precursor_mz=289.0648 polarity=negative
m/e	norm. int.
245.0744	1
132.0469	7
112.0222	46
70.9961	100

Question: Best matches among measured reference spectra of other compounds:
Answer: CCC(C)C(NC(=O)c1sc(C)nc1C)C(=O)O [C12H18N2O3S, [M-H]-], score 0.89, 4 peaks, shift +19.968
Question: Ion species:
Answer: [M-H]-
Question: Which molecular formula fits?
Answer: C14H14N2O3S
Question: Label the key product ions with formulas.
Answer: 132.0469 C8H6NO-, 112.0222 C5H6NS-
Question: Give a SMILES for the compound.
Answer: Cc1nc(C)c(C(=O)Nc2cccc(CC(=O)O)c2)s1
Question: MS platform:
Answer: Bruker timsTOF Pro 2
Question: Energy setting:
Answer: 40 eV
Question: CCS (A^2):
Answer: 170.2
